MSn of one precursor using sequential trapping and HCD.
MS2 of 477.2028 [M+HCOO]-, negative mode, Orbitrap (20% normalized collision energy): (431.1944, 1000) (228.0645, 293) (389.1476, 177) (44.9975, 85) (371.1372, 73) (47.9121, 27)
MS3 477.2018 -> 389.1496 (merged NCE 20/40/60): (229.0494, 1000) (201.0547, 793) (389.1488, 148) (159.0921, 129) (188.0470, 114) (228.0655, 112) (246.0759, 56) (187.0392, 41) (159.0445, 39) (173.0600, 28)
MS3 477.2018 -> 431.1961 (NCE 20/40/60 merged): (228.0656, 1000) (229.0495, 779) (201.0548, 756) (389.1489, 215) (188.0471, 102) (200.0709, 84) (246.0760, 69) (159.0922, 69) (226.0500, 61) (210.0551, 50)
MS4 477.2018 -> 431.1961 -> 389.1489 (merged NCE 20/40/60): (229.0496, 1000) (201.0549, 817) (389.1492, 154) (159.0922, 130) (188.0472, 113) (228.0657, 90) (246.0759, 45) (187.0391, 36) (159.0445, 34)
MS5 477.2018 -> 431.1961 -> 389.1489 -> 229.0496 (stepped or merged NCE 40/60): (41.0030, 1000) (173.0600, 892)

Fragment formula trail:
C27H29N2O6- -(C4H8O2)-> C23H21N2O4-
C27H29N2O6- -(CH2O2)-> C26H27N2O4- -(C3H6)-> C23H21N2O4- -(C10H12N2)-> C13H9O4-
Formula	C26H28N2O4
Class	Phenylpropanoids and polyketides > Coumarins and derivatives
Smiles	Cc1cc(=O)oc2cc(OC(C)C)c(CCC(=O)NCCc3c[nH]c4ccccc34)cc12
